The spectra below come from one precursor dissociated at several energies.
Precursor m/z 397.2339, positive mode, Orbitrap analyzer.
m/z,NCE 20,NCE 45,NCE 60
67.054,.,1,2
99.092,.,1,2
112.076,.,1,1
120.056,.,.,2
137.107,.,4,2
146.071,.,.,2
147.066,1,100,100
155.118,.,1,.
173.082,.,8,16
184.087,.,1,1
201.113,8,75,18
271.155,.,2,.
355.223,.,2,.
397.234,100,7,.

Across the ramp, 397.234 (C21H29N6O2+) is the base peak at the low end and 147.066 (C7H7N4+) at the high end.
Precursor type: [M+H]+
What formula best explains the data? C21H28N6O2
Compound: 1-(4-{4-[(1-{pyrazolo[1,5-a]pyrazin-4-yl}piperidin-4-yl)oxy]but-2-yn-1-yl}piperazin-1-yl)ethan-1-one
Compound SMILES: C(C)(=O)N1CCN(CC#CCOC2CCN(c3nccn4nccc34)CC2)CC1
